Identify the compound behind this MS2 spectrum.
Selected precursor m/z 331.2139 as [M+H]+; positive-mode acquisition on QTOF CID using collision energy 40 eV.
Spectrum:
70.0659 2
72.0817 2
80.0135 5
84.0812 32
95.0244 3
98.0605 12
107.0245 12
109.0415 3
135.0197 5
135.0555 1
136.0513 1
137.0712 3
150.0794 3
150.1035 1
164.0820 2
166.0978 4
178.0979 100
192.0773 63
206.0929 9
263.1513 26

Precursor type [M+H]+; M(neutral) = 331.2139 - 1.0073 = 330.2066 Da.
Even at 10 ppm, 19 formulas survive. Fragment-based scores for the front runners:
C18H26N4O2 +3.2 ppm, 98%
C13H27ClN8 +5.8 ppm, 50%
C11H23FN10O +7.8 ppm, 63%
Result: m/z 135.0197 explained (C6H3N2O2+, C18H26N4O2); not explained (C11H23FN10O).
Chosen: C18H26N4O2. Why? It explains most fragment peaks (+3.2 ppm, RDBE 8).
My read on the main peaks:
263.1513 C13H19N4O2+, loss of C5H8
192.0773 C9H10N3O2+, loss of C9H17N
178.0979 C9H12N3O+, loss of C9H15NO
98.0605 C5H8NO+, loss of C13H19N3O
84.0812 C5H10N+, loss of C13H17N3O2
Proposed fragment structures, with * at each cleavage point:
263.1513 *N(C(=O)Cn1cc(C(=O)N2CCCC2)cn1)C1CC1
192.0773 *C(=O)c1cnn(CC(=O)N(*)C2CC2)c1
178.0979 *Cn1cc(C(=O)N2CCCC2)cn1
98.0605 *C(=O)N1CCCC1
What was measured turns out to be CC(C1CC1)N(C(=O)Cn1cc(C(=O)N2CCCC2)cn1)C1CC1, i.e. C18H26N4O2.
